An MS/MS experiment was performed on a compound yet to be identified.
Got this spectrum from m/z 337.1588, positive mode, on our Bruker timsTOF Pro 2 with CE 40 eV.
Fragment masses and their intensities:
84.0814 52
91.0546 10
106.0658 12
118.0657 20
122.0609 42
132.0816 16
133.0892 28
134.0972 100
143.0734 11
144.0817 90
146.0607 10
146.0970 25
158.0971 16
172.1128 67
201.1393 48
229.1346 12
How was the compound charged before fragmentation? [M+H]+. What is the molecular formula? C17H24N2O3S. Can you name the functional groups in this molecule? lactam, aniline nitrogen, benzene ring. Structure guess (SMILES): CC(C)S(=O)(=O)Cc1cccc(NC2CCN(C3CC3)C2=O)c1.
